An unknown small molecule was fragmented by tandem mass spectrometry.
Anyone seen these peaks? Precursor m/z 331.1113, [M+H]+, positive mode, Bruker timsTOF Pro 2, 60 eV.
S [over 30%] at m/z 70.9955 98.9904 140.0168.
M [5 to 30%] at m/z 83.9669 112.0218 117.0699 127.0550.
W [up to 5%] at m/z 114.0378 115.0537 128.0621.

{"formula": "C17H18N2O3S", "groups": "carboxylic acid; amide; benzene ring; pyrrolidine; thiazole", "smiles": "Cc1nc(C(=O)N2CC(C(=O)O)C(c3ccccc3)C2)c(C)s1"}
